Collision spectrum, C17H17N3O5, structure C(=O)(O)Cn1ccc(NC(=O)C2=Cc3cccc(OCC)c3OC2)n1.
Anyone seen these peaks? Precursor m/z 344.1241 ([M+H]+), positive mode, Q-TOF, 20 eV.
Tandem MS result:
strong (>30%): 203.071 [C12H11O3+] 344.125 [C17H18N3O5+]
medium (5-30%): 142.062 [C5H8N3O2+] 149.061 [C9H9O2+] 168.042 [C6H6N3O3+] 177.091 [C11H13O2+] 206.057 [C9H8N3O3+] 252.078 [C14H10N3O2+] 290.115 298.083 [C15H12N3O4+] 298.120 [C16H16N3O3+] 326.114 [C17H16N3O4+]
Ion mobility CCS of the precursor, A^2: 189.6
